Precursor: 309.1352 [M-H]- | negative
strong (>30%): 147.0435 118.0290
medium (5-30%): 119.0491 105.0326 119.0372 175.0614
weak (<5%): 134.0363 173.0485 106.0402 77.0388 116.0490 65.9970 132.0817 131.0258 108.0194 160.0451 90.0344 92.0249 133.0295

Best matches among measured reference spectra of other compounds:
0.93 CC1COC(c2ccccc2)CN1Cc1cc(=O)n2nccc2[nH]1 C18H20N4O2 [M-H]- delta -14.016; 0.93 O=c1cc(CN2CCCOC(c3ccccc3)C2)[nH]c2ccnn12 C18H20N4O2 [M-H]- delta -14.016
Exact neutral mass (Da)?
310.1430
Molecular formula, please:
C17H18N4O2
Main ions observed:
175.0614 C8H7N4O-, 134.0363 C6H4N3O-, 119.0491 C8H7O-
Report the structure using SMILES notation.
O=c1cc(CN2CCOC(c3ccccc3)C2)[nH]c2ccnn12
MS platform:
Bruker timsTOF Pro 2
Energy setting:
60 eV
CCS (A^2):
180.8
